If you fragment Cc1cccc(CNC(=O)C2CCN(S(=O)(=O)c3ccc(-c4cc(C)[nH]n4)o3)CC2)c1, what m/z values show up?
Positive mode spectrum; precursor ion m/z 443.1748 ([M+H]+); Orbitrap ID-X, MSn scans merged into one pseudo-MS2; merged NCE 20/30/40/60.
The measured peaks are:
high at m/z 105.070; 295.111.
mid at m/z 51.023; 53.039; 77.038; 79.054; 95.049; 103.054; 119.060; 163.050; 443.174.
low at m/z 65.038; 82.065; 294.091; 322.086; 379.213.
